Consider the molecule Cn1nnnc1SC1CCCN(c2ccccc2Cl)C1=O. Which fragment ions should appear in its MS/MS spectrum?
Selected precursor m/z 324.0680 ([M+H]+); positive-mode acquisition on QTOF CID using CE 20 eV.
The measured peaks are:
240.025 1.00, 212.030 0.47, 324.068 0.21, 140.026 0.16, 178.042 0.12, 87.026 0.08, 85.011 0.06, 128.026 0.05, 143.073 0.03, 166.043 0.03, 176.053 0.03, 206.037 0.02
